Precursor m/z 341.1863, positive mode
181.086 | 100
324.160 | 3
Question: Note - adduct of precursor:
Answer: [M+H]+
Question: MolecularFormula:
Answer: C20H24N2O3
Question: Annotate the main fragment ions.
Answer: 181.086 C10H13O3+
Question: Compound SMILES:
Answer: COc1cc(OC)c(OC)cc1CNCCc1c[nH]c2ccccc12
Question: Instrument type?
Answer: Orbitrap ID-X
Question: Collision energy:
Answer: NCE 15
